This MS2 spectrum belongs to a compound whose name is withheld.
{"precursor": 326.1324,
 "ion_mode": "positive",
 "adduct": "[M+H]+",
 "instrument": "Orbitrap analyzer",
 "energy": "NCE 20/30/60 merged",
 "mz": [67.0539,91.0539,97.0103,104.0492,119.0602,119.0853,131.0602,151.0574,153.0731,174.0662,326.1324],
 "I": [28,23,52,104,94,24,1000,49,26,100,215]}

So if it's [M+H]+, the molecule itself is 326.1324 - 1.0073 = 325.1251 Da.
Mass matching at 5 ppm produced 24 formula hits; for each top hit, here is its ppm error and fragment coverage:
C18H19N3OS +0.7 ppm, 100%
C10H15N9O4 +1.3 ppm, 97%
C15H20FN3O2S -2.8 ppm, 100%
C15H17F2N3O3 +4.1 ppm, 92%
Fragment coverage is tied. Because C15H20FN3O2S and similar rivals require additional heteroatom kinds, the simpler C18H19N3OS is chosen (+0.7 ppm; RDBE 11).
Proposed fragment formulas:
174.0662 C9H8N3O+, loss of C9H12S
131.0602 C8H7N2+, loss of C10H13NOS
119.0602 C7H7N2+, loss of C11H13NOS
104.0492 C7H6N+, loss of C11H14N2OS
97.0103 C5H5S+, loss of C13H15N3O
Assign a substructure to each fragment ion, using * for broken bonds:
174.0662 *C(=O)NCc1cnn2ccccc12
131.0602 *Cc1cnn2ccccc12
119.0602 *c1cnn2ccccc12
Our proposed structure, N(Cc1cnn2ccccc12)C(=O)C1(c2cccs2)CCCC1, matches the formula C18H19N3OS.
